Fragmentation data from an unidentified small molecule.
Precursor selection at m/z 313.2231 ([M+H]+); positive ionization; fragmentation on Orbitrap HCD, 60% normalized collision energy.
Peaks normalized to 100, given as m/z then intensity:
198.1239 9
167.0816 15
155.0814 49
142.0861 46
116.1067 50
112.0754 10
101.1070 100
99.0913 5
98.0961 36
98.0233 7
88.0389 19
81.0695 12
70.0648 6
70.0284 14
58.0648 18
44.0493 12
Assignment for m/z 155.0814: C7H11N2O2+
Neutral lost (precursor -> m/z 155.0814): C8H18N2O
Which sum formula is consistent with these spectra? C15H28N4O3
Substructures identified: amide; alcohol; tertiary amine; urea; piperidine; piperazine
Tentative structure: CN1CCN(C(=O)CCNC(=O)N2CCCC(CO)C2)CC1
